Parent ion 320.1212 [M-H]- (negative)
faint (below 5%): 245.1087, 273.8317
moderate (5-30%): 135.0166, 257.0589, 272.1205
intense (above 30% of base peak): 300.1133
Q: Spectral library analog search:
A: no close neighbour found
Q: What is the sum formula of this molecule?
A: C16H17F2N3O2
Q: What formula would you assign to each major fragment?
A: 300.1133 C16H15FN3O2-; 272.1205 C15H15FN3O-
Q: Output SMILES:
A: CCCOc1cncc(NC(=O)C(N)c2ccc(F)cc2F)c1
Q: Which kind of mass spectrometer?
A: Bruker timsTOF Pro 2
Q: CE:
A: 20 eV
Q: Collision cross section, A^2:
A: 196.8
